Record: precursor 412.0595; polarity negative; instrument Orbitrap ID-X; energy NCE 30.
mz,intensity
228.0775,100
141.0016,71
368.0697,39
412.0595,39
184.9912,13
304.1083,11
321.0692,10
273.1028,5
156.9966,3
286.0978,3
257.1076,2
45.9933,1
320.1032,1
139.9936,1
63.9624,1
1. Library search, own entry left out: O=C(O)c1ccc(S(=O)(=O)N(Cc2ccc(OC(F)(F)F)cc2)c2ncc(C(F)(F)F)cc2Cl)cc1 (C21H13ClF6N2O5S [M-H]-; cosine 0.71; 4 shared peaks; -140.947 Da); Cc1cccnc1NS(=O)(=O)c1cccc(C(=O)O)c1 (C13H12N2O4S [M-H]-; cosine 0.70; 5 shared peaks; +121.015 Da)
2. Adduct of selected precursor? [M-H]-
3. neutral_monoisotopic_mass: 413.0682
4. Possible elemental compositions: C19H15N3O6S (-3.3 ppm), C15H11F4N7OS (-3.4 ppm), C15H16F4NO6P (+4.0 ppm), C14H18ClF6NO2S (+4.1 ppm); 118 CHNOPSFCl formulas within 5 ppm
5. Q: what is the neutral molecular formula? C19H15N3O6S
6. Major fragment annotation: 368.0697 C18H14N3O4S-; 228.0775 C12H10N3O2-; 141.0016 C6H5O2S-
7. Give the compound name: Alofanib
8. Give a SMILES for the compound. Cc1cc([N+](=O)[O-])c(NS(=O)(=O)c2cccc(C(=O)O)c2)cc1-c1cccnc1
